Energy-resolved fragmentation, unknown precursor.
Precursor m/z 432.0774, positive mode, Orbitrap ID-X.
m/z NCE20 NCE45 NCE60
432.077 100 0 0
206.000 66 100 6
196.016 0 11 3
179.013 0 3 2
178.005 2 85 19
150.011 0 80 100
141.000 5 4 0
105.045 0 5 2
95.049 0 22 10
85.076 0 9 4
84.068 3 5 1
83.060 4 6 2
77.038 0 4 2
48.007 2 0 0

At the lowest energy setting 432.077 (C20H19ClN3O4S+) is the base peak; at the highest, 150.011 (C8H5ClN+) is.
Q: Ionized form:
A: [M+H]+
Q: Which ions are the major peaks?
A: 206.000 C10H5ClNO2+, 178.005 C9H5ClNO+, 150.011 C8H5ClN+
Q: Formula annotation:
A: C20H18ClN3O4S
Q: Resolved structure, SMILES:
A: O=C(c1cc(=O)[nH]c2ccc(Cl)cc12)N1CCN(S(=O)(=O)c2ccccc2)CC1
